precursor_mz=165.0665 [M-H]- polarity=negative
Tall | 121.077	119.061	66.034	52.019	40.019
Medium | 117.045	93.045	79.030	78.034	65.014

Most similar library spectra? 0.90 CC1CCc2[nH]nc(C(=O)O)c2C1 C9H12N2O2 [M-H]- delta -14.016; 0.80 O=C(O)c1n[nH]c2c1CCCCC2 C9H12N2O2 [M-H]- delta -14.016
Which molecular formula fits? C8H10N2O2
Top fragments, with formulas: 121.077 C7H9N2-; 119.061 C7H7N2-; 117.045 C7H5N2-; 93.045 C5H5N2-; 79.030 C4H3N2-; 78.034 C5H4N-; 65.014 C3HN2-
Identify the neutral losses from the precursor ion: CO2 (carbon dioxide) to 121.077; CH2O2 (formic acid (or H2O + CO)) to 119.061
In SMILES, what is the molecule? O=C(O)c1n[nH]c2c1CCCC2
Q: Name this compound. 4,5,6,7-Tetrahydro-1H-indazole-3-carboxylic acid
Instrument: Orbitrap ID-X
Energy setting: NCE 60%
